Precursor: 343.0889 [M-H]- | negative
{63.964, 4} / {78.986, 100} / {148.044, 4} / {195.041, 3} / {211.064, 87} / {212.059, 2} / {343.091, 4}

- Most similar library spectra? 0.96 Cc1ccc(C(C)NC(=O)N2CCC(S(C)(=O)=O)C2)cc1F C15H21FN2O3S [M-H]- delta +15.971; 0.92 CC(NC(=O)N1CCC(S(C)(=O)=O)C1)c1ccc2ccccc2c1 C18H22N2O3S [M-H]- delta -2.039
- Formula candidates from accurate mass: C15H21ClN2O3S (+0.1 ppm), C8H21ClN8OS2 (-1.9 ppm), C10H13FN8O5 (-9.1 ppm); 95 CHNOPSFCl formulas within 10 ppm
- Give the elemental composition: C15H21ClN2O3S
- The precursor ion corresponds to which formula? C15H20ClN2O3S-
- Elucidated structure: CS(=O)(=O)C1CCN(C(=O)NCCCc2ccc(Cl)cc2)C1
- What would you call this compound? N-[3-(4-chlorophenyl)propyl]-3-methanesulfonylpyrrolidine-1-carboxamide
- Instrument: Bruker timsTOF Pro 2
- Collision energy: 20 eV
- Collision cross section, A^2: 183.3
